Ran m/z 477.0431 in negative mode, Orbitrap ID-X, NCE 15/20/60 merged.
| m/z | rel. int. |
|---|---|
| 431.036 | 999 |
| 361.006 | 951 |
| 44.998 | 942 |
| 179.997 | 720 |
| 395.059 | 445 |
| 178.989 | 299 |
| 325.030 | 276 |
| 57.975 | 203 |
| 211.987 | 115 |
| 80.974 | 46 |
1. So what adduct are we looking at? [M+HCOO]-
2. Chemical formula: C14H14ClF5N4O2S
3. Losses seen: CH2O2 (formic acid from the adduct) to 431.036
4. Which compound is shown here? Padsevonil
5. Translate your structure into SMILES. FC(F)(Cl)CC1CC(=O)N(Cc2c(C(F)(F)F)nc3sc(COC)nn23)C1
